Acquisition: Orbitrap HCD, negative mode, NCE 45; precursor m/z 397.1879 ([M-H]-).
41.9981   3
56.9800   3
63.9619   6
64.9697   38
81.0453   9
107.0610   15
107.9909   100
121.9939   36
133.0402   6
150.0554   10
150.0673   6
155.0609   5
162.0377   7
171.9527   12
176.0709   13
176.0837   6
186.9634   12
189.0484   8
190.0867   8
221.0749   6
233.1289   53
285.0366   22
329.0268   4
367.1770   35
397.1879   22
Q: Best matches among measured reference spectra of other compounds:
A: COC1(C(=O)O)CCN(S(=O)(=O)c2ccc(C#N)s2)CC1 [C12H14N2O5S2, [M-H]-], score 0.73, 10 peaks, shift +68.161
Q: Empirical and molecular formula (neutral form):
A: C21H26N4O4
